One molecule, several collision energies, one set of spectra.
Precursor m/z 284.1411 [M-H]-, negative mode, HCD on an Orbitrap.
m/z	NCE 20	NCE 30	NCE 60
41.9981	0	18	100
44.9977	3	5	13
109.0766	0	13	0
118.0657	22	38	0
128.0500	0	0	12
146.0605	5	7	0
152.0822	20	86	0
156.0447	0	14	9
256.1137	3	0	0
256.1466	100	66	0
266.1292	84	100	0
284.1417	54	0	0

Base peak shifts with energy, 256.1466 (C15H18N3O-) first, then 41.9981 (CNO-) at the top of the ramp.
Annotate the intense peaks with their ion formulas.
266.1292 C16H16N3O-, 256.1466 C15H18N3O-, 156.0447 C10H6NO-, 152.0822 C7H10N3O-, 128.0500 C9H6N-, 118.0657 C8H8N-, 109.0766 C6H9N2-, 41.9981 CNO-
Top-ranked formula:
C16H19N3O2
Molecular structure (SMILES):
CCc1nn(C)cc1C(=O)NC1c2ccccc2CC1O
